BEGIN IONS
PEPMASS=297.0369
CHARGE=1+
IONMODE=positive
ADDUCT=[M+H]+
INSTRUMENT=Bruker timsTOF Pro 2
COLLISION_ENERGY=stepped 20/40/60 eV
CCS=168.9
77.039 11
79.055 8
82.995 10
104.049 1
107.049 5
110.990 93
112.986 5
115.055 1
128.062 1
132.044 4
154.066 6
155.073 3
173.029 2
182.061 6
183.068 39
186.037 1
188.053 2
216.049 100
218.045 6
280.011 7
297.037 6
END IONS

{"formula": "C12H12N2O3S2", "precursor_ion": "C12H13N2O3S2+", "fragments": "216.049 C12H10NOS+; 110.990 C5H3OS+; 77.039 C6H5+", "rdbe": "8", "smiles": "Cc1ccc(NC(=O)c2ccsc2)cc1S(N)(=O)=O"}
